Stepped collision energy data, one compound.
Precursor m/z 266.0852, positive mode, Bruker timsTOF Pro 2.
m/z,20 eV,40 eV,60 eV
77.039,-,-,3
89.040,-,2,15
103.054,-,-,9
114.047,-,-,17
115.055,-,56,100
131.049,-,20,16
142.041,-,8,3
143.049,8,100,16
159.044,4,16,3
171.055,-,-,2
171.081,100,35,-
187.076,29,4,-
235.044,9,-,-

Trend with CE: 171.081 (C12H11O+) dominant early, 115.055 (C9H7+) dominant late.
1. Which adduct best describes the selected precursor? [M+H]+
2. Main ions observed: 171.081 C12H11O+; 143.049 C10H7O+; 115.055 C9H7+; 114.047 C9H6+
3. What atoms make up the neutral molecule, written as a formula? C13H15NO3S
4. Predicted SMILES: CCOc1ccc2cc(S(=O)(=O)NC)ccc2c1
